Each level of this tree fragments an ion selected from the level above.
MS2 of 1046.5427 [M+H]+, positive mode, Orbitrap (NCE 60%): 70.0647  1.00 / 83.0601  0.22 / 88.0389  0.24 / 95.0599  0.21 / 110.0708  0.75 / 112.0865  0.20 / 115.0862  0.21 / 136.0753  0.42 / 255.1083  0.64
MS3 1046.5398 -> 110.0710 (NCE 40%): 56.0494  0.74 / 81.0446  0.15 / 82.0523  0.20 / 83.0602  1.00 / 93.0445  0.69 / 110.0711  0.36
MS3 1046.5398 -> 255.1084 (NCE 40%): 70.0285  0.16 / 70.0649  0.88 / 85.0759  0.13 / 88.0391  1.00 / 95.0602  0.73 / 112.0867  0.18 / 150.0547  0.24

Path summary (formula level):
C50H72N13O12+ -(C40H57N9O8)-> C10H15N4O4+
Q: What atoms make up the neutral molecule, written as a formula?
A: C50H71N13O12
Q: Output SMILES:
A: CCC(C)C(NC(=O)C(Cc1ccc(O)cc1)NC(=O)C(NC(=O)C(CCCN=C(N)N)NC(=O)C(N)CC(=O)O)C(C)C)C(=O)NC(Cc1cnc[nH]1)C(=O)N1CCCC1C(=O)NC(Cc1ccccc1)C(=O)O
Q: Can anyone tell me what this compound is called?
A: Angiotensin ii
